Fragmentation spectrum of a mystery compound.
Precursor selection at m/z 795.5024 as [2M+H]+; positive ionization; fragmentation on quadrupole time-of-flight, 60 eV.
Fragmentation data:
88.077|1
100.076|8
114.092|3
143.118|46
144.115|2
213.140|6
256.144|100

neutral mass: 397.2478
precursor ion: C44H63N10O4+
fragments: 256.144 C15H18N3O+, 213.140 C14H17N2+, 143.118 C7H15N2O+, 100.076 C5H10NO+
formula: C22H31N5O2
rdbe: 10
groups: alcohol, tertiary amine, urea, benzene ring, pyrrolidine, imidazole
smiles: O=C(NC(c1nc2ccccc2[nH]1)C1CCCCC1)N1CC(N2CCC(O)C2)C1
name: N-[(1H-1,3-benzodiazol-2-yl)(cyclohexyl)methyl]-3-[(3R)-3-hydroxypyrrolidin-1-yl]azetidine-1-carboxamide
